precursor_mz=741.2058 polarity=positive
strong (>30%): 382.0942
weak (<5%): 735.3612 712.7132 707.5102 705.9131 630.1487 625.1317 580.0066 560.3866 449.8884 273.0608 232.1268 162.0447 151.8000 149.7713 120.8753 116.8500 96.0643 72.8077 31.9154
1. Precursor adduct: [2M+Na]+
2. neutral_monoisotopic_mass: 359.1070
3. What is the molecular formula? C15H22ClN3O3S
4. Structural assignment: CC(NS(C)(=O)=O)C(=O)N1CCCN(c2ccccc2Cl)CC1
5. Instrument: Bruker timsTOF Pro 2
6. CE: stepped 20/40/60 eV
7. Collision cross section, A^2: 245.0
